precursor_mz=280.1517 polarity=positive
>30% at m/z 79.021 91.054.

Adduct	[M+Na]+
Candidate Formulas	C13H23NO4 (-0.9 ppm), C14H24FNS (+4.4 ppm)
Formula	C13H23NO4
Smiles	CCOC(=O)C1CCCN(C(=O)OC(C)(C)C)C1
Instrument	Orbitrap ID-X
Collision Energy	NCE 60
